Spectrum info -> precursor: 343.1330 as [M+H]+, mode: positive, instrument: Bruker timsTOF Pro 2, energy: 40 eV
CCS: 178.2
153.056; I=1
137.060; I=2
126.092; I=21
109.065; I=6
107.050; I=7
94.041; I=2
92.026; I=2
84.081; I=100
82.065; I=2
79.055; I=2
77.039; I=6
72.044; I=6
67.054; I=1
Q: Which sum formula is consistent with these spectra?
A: C15H22N2O5S
Q: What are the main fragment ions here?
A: 126.092 C7H12NO+; 109.065 C7H9O+; 107.050 C7H7O+; 84.081 C5H10N+; 77.039 C6H5+; 72.044 C3H6NO+
Q: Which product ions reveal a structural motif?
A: 84.081 = tetrahydropyridinium (piperidine type), 77.039 = phenyl
Q: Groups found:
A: amide, methoxy, sulfonamide, benzene ring, piperidine
Q: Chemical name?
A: N-(1-acetylpiperidin-4-yl)-2,5-dimethoxybenzene-1-sulfonamide
Q: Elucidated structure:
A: COc1ccc(OC)c(S(=O)(=O)NC2CCN(C(C)=O)CC2)c1
